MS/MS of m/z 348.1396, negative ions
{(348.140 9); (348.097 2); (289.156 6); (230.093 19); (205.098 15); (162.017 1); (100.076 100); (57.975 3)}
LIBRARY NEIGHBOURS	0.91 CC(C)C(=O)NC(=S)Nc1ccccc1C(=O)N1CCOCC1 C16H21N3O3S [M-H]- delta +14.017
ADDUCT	[M-H]-
FORMULA	C17H23N3O3S
PRECURSOR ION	C17H22N3O3S-
FRAGMENTS	205.098 C11H13N2O2-; 100.076 C5H10NO-
GROUPS	amide; aniline nitrogen; benzene ring; morpholine
SMILES	CC(C)(C)C(=O)NC(=S)Nc1ccc(C(=O)N2CCOCC2)cc1
INSTRUMENT	Orbitrap ID-X
COLLISION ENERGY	20% (normalized)
